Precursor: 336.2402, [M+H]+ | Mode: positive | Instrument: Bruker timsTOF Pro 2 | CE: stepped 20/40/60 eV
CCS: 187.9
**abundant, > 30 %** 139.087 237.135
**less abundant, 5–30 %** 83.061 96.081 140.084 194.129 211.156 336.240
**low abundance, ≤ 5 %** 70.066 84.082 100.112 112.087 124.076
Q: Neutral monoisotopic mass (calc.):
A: 335.2321
Q: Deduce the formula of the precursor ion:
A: C17H30N5O2+
Q: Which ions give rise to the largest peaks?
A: 237.135 C11H17N4O2+, 211.156 C10H19N4O+, 194.129 C10H16N3O+, 139.087 C7H11N2O+, 96.081 C6H10N+
Q: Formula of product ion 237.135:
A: C11H17N4O2+
Q: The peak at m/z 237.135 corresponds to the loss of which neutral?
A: C6H13N
Q: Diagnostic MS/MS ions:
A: 84.082 = tetrahydropyridinium (piperidine type)
Q: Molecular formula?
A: C17H29N5O2
Q: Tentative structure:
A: N#CCCNC(=O)CN1CCC(NC(=O)NC2CCCCC2)CC1
Q: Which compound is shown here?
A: N-(2-cyanoethyl)-2-{4-[(cyclohexylcarbamoyl)amino]piperidin-1-yl}acetamide
